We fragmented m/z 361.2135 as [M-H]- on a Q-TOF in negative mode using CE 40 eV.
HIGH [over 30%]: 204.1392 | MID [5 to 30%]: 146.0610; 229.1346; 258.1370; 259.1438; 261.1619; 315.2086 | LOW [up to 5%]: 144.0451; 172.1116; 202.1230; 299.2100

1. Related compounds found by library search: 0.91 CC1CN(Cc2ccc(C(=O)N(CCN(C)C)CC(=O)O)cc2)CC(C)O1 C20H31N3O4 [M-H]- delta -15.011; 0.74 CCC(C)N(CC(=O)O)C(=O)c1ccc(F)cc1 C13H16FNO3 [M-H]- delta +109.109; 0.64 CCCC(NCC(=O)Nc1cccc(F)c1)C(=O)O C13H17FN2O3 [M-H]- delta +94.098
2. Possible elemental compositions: C20H30N2O4 (+0.6 ppm), C18H32F2N2OS (+1.2 ppm), C15H31ClN6O2 (+3.0 ppm), C11H29F3N8S (+5.5 ppm), C16H26N8O2 (+8.0 ppm); 31 CHNOPSFCl formulas within 10 ppm
3. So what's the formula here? C20H30N2O4
4. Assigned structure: CCC(C)N(CC(=O)O)C(=O)c1ccc(CN2CC(C)OC(C)C2)cc1
